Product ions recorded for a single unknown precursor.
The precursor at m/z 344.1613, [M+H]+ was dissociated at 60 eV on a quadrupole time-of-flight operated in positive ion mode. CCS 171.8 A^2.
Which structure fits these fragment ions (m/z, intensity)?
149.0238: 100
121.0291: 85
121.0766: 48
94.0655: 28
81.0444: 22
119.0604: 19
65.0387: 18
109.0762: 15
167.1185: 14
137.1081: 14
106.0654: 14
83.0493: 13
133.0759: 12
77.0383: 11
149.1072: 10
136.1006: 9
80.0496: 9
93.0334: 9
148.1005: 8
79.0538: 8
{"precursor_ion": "C18H22N3O4+", "fragments": "149.0238 C8H5O3+; 121.0766 C7H9N2+; 121.0291 C7H5O2+", "formula": "C18H21N3O4", "smiles": "CCn1nccc1C1OCCC1CNC(=O)c1cccc(C(=O)O)c1", "name": "3-({[(2R,3S)-2-(1-ethyl-1H-pyrazol-5-yl)oxolan-3-yl]methyl}carbamoyl)benzoic acid"}
